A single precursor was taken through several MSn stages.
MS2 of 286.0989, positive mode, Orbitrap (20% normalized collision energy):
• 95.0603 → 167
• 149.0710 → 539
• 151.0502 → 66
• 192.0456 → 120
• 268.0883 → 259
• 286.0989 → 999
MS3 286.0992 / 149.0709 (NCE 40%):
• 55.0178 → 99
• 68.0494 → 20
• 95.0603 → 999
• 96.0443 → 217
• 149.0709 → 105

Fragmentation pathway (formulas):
C15H13FN3O2+, minus C7H4FNO gives C8H9N2O+
Give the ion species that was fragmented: [M+H]+
Determine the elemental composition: C15H12FN3O2
Structure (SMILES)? O=C(Nc1cccnc1)C1CC(c2ccc(F)cc2)=NO1
